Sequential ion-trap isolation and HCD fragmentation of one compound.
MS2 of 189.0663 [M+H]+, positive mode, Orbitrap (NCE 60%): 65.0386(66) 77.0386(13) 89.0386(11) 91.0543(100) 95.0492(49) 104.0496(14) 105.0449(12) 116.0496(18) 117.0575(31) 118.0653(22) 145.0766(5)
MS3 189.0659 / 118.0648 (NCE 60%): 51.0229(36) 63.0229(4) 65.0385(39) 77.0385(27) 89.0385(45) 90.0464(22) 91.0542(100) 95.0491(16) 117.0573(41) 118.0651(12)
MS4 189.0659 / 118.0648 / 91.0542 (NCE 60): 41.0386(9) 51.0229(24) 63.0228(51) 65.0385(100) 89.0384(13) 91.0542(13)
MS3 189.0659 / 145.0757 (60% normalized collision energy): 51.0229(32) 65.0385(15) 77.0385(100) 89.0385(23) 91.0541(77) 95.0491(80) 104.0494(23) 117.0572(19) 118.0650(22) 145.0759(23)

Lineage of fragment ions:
C10H9N2O2+, minus CO2 gives C9H9N2+
Proposed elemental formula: C10H8N2O2. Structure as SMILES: OC(=O)c1ccc(-n2cccn2)cc1. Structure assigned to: 4-(1H-Pyrazol-1-yl)benzoic acid.
